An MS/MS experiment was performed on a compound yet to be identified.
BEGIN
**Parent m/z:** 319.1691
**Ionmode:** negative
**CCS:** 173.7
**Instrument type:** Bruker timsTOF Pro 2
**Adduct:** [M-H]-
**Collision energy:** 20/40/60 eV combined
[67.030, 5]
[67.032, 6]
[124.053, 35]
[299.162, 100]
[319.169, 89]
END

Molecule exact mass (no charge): 320.1761. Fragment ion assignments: 299.162 C15H19N6O-, 124.053 C5H6N3O-, 67.030 C3H3N2-. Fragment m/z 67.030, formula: C3H3N2-. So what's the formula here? C15H21FN6O. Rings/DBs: 8. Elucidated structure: n1(C)ccnc1CN1CC(F)CC1CN(C)C(=O)c1cc[nH]n1.
